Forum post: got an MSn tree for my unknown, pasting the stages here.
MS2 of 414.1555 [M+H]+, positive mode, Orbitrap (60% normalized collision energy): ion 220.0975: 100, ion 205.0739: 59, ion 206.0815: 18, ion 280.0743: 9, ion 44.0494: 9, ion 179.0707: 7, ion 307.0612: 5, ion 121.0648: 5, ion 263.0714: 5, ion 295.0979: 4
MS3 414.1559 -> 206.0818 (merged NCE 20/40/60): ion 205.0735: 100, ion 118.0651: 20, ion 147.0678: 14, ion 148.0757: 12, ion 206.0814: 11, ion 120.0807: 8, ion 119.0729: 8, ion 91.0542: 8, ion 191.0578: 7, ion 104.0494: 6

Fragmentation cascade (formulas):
C22H24NO7+ -(C11H12O4)-> C11H12NO3+
Elemental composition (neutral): C22H23NO7. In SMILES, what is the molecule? c12c(ccc(OC)c1OC)C(C1c3c(cc4c(c3OC)OCO4)CCN1C)OC2=O. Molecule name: noscapine. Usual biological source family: Papaveraceae.
